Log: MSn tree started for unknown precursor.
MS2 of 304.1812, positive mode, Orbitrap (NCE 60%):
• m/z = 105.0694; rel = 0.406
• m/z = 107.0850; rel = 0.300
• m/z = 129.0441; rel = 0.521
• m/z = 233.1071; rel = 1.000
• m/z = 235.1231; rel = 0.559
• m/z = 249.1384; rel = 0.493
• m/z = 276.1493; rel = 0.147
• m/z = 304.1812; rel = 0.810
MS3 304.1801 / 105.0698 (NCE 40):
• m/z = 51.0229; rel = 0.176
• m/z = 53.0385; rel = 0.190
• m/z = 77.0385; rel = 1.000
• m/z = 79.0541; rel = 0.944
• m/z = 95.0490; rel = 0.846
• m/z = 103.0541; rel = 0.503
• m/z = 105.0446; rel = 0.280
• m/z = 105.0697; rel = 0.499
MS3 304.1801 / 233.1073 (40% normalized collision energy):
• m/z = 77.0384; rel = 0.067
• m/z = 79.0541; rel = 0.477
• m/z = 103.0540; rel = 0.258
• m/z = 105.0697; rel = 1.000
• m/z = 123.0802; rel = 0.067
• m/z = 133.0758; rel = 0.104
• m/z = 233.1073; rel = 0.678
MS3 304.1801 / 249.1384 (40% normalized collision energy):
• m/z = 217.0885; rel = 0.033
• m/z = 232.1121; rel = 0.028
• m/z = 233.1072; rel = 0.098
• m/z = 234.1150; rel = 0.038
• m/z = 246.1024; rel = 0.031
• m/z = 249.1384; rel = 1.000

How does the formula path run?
C20H22N3+, minus C12H13N3 gives C8H9+
C20H22N3+, minus C4H9N gives C16H13N2+
C20H22N3+, minus C3H5N gives C17H17N2+
{"adduct": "[M+H]+", "formula": "C20H21N3", "smiles": "Cc1ccc(-c2nnc(N3CCCC3)c3ccccc23)cc1C"}
